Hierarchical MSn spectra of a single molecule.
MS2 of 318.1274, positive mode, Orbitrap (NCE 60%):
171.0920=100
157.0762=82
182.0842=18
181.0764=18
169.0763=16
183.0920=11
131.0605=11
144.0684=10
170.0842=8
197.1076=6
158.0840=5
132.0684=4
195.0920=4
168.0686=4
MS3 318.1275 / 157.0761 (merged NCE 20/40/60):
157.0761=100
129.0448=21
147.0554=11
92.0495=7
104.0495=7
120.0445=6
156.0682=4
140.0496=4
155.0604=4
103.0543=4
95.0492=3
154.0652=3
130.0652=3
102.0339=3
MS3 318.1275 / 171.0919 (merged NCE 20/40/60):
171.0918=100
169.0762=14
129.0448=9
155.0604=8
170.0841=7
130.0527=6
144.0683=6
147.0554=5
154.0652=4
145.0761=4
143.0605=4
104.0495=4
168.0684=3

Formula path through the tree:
C16H20N3O2S+, minus C6H11NO2S gives C10H9N2+
C16H20N3O2S+, minus C5H9NO2S gives C11H11N2+
1. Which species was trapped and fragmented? [M+H]+
2. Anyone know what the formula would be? C16H19N3O2S
3. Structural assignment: O=S(=O)(C1CC1)N1CCC(c2ccc3cccnc3n2)CC1
